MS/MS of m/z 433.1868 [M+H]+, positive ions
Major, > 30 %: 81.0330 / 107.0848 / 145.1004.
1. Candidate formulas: C18H38Cl2N2OS2 (-1.7 ppm), C23H28O8 (+2.6 ppm), C20H31F2N2O2PS (-3.9 ppm); 83 CHNOPSFCl formulas within 5 ppm
2. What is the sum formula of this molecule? C23H28O8
3. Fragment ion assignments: 81.0330 C5H5O+
4. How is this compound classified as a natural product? Terpenoids > Diterpenoids
5. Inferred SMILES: COC(=O)C1CC(OC(C)=O)C(=O)C2C1(C)CCC1C(=O)OC(c3ccoc3)CC12C
6. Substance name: Salvinorin A
7. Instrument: Orbitrap ID-X
8. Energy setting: NCE 60
